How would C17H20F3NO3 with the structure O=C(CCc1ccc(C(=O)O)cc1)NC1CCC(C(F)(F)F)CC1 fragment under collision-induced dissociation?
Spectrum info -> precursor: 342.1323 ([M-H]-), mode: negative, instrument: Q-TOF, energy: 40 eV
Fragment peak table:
{278.135, 204} [C16H18F2NO-], {258.129, 999} [C16H17FNO-], {238.126, 23}, {200.106, 31} [C13H14NO-], {148.077, 734} [C9H10NO-], {131.051, 272} [C9H7O-], {124.058, 89}, {106.066, 52} [C7H8N-]
